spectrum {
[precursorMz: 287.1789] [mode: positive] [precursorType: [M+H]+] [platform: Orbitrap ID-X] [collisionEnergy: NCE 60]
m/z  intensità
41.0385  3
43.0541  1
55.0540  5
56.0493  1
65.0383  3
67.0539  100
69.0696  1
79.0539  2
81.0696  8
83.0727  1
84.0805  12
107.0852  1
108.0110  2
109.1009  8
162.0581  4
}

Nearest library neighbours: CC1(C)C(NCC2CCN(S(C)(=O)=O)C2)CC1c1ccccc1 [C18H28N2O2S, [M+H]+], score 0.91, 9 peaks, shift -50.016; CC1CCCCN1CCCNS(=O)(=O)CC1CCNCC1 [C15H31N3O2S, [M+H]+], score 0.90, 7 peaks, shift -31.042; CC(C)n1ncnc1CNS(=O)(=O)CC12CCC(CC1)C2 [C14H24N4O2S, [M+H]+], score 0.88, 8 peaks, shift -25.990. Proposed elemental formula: C14H26N2O2S. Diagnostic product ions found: 84.0805 = tetrahydropyridinium (piperidine type). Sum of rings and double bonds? 3. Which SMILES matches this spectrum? CS(=O)(=O)N1CCCC(NC2CCC23CCCC3)C1.
